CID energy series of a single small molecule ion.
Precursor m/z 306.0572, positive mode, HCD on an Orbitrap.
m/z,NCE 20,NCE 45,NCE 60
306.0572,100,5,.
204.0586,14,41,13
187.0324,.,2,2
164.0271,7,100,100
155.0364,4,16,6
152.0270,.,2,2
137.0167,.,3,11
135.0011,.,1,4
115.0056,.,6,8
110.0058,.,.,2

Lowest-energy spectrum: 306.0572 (C13H13ClN5S+) on top. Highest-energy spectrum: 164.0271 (C7H6N3S+) on top.
{"adduct": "[M+H]+", "fragments": "204.0586 C10H10N3S+, 164.0271 C7H6N3S+, 155.0364 C7H8ClN2+, 137.0167 C6H5N2S+", "formula": "C13H12ClN5S", "smiles": "Clc1cnn(CC2CN(c3ncnc4ccsc34)C2)c1"}
